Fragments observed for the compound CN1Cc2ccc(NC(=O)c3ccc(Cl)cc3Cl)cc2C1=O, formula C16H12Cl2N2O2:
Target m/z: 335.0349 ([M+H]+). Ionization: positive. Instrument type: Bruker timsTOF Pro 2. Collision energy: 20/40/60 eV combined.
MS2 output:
ms2 = [(107.0493,3),(108.9843,8),(144.9613,30),(146.0603,3),(161.0715,4),(162.0784,3),(172.9563,100),(278.0136,3),(291.9933,5),(335.0356,77)]
Ion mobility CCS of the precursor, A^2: 179.7
